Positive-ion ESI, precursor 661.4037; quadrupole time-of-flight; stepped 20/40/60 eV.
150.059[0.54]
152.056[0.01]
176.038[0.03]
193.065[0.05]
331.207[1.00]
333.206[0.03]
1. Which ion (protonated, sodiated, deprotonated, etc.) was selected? [2M+H]+
2. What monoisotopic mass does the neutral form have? 330.1977
3. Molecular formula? C16H30N2O3S
4. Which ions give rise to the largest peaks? 176.038 C6H10NO3S+; 150.059 C5H12NO2S+
5. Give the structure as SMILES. CCC1(CC)CCC(NC(=O)N2CCC(S(C)(=O)=O)C2)CC1
